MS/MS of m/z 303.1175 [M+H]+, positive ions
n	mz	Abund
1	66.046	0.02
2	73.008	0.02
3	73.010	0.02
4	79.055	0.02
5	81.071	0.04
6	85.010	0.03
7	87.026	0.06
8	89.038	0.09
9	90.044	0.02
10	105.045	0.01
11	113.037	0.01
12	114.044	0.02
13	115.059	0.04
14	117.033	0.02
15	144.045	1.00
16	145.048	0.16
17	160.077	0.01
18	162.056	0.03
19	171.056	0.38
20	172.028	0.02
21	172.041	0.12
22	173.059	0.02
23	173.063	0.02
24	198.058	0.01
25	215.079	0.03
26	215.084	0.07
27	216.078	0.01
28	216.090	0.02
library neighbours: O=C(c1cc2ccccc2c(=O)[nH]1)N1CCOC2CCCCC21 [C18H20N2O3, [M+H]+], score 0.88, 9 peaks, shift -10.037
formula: C16H18N2O2S
precursor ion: C16H19N2O2S+
fragments: 172.041 C10H6NO2+, 171.056 C10H7N2O+, 144.045 C9H6NO+, 87.026 C4H7S+, 81.071 C6H9+
smiles: C1(CCC)SCCN1C(=O)c1cc2ccccc2c(=O)[nH]1
instrument: Bruker timsTOF Pro 2
collision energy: 40 eV
ccs: 168.7
